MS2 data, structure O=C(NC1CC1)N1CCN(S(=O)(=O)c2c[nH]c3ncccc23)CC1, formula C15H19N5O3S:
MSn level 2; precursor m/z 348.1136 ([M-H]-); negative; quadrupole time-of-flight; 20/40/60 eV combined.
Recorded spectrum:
[115.0295, 5](C7H3N2-) [116.0377, 32](C7H4N2-) [132.0329, 15] [180.0000, 25] [265.0763, 63](C11H13N4O2S-) [348.1135, 100](C15H18N5O3S-)
Ion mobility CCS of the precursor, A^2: 180.1
